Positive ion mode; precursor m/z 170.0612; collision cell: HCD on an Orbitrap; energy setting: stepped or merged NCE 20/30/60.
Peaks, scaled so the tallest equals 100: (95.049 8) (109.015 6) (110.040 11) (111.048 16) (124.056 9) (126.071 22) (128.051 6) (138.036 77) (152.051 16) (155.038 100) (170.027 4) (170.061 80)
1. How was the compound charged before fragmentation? [M+H]+
2. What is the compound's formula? C8H8FNO2
3. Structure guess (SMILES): C(=O)(O)c1ccc(NC)c(F)c1
